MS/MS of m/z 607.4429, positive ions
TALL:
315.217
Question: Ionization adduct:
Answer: [2M+Na]+
Question: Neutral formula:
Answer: C16H28N4O
Question: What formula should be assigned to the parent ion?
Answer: C32H56N8NaO2+
Question: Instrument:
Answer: Bruker timsTOF Pro 2
Question: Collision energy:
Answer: 60 eV
Question: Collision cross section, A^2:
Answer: 240.4
